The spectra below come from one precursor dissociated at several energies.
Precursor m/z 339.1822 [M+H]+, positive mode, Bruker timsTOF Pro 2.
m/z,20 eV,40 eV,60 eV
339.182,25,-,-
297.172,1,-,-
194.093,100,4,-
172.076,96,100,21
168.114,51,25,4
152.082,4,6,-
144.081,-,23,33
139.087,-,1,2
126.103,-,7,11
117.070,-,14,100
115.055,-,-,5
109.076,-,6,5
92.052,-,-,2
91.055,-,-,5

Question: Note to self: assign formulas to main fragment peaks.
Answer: 194.093 C9H12N3O2+, 172.076 C11H10NO+, 168.114 C8H14N3O+, 144.081 C10H10N+, 126.103 C6H12N3+
Question: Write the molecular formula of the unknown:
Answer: C19H22N4O2
Question: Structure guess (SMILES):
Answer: Cc1cc(C)c2cc(C(=O)N3CCCC(c4noc(C)n4)C3)[nH]c2c1
